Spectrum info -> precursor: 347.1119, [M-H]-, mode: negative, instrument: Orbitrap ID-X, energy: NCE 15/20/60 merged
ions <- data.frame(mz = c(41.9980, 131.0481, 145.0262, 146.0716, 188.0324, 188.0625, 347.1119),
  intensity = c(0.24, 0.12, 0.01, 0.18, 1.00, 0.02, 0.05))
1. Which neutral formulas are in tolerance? C15H20N6S2 (+0.3 ppm), C14H28Cl2FO2P (+1.1 ppm), C17H15F3N4O (-1.8 ppm), C12H21N4O6P (-2.0 ppm), C13H21ClN4O5 (-2.5 ppm); 44 CHNOPSFCl formulas within 5 ppm
2. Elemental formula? C17H15F3N4O
3. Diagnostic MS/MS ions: 41.9980 = cyanate
4. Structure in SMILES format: Cn1c(CCNC(=O)c2ccc(C(F)(F)F)cc2)nc2cccnc21
5. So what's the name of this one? N-(2-{3-METHYL-3H-IMIDAZO[4,5-B]PYRIDIN-2-YL}ETHYL)-4-(TRIFLUOROMETHYL)BENZAMIDE
